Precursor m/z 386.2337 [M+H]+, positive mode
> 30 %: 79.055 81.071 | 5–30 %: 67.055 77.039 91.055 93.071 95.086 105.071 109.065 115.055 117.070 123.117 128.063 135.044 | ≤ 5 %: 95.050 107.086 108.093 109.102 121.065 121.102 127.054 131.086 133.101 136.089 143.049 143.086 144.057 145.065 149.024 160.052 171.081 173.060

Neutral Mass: 385.2253
Formula: C23H31NO4
Fragments: 135.044 C8H7O2+; 123.117 C9H15+; 95.086 C7H11+; 93.071 C7H9+; 91.055 C7H7+; 81.071 C6H9+; 79.055 C6H7+; 77.039 C6H5+
Smiles: CC(C)=CC1C(C(=O)NCC2(c3ccc4c(c3)OCO4)CCOCC2)C1(C)C
Instrument: Bruker timsTOF Pro 2
Collision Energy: 60 eV
Ccs: 198.7
